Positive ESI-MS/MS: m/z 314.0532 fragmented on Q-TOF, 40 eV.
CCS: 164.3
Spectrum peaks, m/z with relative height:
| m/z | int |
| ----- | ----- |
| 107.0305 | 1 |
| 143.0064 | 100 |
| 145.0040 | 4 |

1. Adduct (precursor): [M+H]+
2. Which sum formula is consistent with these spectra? C13H13ClFN3OS
3. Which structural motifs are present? amide; benzene ring; aryl fluoride; aryl chloride
4. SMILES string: CCc1nnsc1C(=O)N(C)Cc1c(F)cccc1Cl
